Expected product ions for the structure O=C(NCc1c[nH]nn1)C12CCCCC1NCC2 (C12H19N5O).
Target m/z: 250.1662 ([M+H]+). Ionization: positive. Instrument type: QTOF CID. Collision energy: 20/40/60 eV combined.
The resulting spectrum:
mz	Abundance
79.0557	33
82.0664	36
95.0866	105
96.0818	22
122.0975	47
124.1130	972
151.1241	21
152.1076	38
233.1404	49
250.1671	999
